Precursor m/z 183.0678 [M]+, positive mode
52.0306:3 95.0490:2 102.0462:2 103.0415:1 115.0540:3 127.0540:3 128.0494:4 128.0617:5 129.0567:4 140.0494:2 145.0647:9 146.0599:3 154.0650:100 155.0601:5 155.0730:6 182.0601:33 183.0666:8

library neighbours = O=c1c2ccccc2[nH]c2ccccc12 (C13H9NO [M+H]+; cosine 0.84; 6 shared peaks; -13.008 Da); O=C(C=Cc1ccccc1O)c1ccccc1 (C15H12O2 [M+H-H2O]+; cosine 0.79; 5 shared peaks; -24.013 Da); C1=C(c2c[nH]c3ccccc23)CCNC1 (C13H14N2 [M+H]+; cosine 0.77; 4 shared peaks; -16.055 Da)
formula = C12H9NO
fragments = 182.0601 C12H8NO+, 155.0730 C11H9N+, 154.0650 C11H8N+
name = Phenoxazine
smiles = c1cccc2c1Oc1ccccc1N2
instrument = Orbitrap ID-X
collision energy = NCE 60%
